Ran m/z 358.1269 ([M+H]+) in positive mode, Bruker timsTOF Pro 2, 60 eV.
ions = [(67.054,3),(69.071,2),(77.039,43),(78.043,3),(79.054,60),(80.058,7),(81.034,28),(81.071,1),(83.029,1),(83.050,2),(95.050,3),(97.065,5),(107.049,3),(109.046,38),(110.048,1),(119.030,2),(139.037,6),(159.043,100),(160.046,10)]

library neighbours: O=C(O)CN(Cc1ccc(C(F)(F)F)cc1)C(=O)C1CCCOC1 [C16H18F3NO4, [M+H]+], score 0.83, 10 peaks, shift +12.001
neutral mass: 357.1188
candidate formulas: C12H24NO9P (+2.1 ppm), C17H18F3NO4 (+2.3 ppm), C14H25ClFNO4S (+5.4 ppm), C20H17F2NO3 (+5.5 ppm), C23H16FNO2 (+8.7 ppm); 76 CHNOPSFCl formulas within 10 ppm
formula: C17H18F3NO4
smiles: O=C(O)CN(Cc1ccc(C(F)(F)F)cc1)C(=O)C1CC2CCC1O2
